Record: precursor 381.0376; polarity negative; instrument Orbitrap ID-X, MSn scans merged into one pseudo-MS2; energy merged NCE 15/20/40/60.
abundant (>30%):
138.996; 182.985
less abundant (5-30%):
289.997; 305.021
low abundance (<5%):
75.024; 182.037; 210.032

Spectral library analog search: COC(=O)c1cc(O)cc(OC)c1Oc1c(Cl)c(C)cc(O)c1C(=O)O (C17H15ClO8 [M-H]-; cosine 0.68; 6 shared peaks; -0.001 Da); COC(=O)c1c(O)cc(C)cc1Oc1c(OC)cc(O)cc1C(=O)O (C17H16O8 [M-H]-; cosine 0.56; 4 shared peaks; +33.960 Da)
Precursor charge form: [M-H]-
Assigned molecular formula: C17H15ClO8
Label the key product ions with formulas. 305.021 C15H10ClO5-; 289.997 C14H7ClO5-; 182.985 C8H4ClO3-; 138.996 C7H4ClO-; 75.024 C6H3-
Biosynthetic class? Polyketides / Diphenyl ethers (DPEs)
Compound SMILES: COC(=O)c1cc(O)cc(OC)c1Oc1cc(C)c(Cl)c(O)c1C(=O)O
Best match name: Isodihydromaldoxin
It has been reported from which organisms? Aspergillus flavipes
